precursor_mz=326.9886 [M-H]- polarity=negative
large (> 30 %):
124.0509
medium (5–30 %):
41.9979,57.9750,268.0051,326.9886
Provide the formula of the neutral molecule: C12H10Cl2N4OS
Interpreted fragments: 124.0509 C5H6N3O-, 41.9979 CNO-
Motif-indicating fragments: 41.9979 = cyanate
Q: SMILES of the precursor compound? Cn1nccc1C(=O)NC(=S)Nc1cc(Cl)cc(Cl)c1
MS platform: Orbitrap ID-X
Which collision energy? NCE 15%
